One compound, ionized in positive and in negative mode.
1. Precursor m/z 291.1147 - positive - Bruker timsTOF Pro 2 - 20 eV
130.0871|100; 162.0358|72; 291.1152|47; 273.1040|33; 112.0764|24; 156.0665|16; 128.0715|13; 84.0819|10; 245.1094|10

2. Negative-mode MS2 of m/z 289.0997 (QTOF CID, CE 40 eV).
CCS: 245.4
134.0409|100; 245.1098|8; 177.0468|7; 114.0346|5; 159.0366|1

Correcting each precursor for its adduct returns 290.1074 from 291.1147 as [M+H]+; 290.1070 from 289.0997 as [M-H]-.
FORMULA	C15H15FN2O3
FRAGMENTS	from the [M-H]- precursor, 245.1098 C14H14FN2O-; 177.0468 C9H6FN2O-; 134.0409 C8H5FN-; 114.0346 C8H4N-
NAME	1-(4-fluoro-1H-indole-2-carbonyl)piperidine-3-carboxylic acid
SMILES	O=C(O)C1CCCN(C(=O)c2cc3c(F)cccc3[nH]2)C1
